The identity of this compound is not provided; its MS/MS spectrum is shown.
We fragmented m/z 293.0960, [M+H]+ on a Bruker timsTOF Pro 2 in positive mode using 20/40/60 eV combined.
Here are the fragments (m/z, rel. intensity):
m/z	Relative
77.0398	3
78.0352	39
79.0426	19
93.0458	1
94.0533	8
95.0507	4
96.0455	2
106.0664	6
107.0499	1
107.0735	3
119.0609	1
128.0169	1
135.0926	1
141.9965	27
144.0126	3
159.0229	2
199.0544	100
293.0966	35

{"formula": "C14H16N2O3S", "smiles": "CC(CNS(=O)(=O)c1cccnc1)Oc1ccccc1"}
